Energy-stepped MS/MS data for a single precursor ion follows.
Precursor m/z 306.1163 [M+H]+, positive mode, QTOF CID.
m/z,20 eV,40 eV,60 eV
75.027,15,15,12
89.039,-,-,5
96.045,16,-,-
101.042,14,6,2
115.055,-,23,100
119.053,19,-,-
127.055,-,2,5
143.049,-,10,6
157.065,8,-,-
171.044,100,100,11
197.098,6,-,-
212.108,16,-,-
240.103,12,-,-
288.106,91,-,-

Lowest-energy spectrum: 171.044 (C11H7O2+) on top. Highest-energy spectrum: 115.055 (C9H7+) on top.
Formula	C16H19NO3S
Smiles	CSC(CO)C(C)NC(=O)c1occc1-c1ccccc1
